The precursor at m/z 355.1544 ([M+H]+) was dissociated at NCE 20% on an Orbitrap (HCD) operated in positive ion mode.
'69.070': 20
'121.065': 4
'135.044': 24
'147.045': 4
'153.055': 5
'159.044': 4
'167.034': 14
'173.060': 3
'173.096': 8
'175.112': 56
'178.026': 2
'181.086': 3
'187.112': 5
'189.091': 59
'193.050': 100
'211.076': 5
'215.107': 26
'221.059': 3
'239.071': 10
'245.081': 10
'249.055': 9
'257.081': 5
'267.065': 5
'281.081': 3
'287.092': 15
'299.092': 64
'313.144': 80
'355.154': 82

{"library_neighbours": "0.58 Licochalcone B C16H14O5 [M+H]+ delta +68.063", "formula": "C21H22O5", "fragments": "313.144 C19H21O4+; 299.092 C17H15O5+; 193.050 C10H9O4+", "diagnostic_ions": "69.070 = prenyl cation", "class": "Linear 1,3-diarylpropanoids / Chalcones and dihydrochalcones", "smiles": "COc1c(C=CC(=O)c2ccc(O)c(CC=C(C)C)c2)ccc(O)c1O", "name": "Licochalcone D"}
